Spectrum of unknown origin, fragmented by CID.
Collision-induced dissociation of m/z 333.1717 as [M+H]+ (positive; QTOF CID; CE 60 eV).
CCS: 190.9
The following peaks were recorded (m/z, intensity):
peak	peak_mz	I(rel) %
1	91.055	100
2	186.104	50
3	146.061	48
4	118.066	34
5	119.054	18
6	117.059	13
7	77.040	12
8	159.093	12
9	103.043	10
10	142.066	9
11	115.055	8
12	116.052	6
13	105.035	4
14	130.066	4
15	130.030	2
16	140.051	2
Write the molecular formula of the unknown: C20H20N4O. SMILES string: c1cc(CNc2cc(-c3ccccc3C)nn2C)cc(C#N)c1OC.
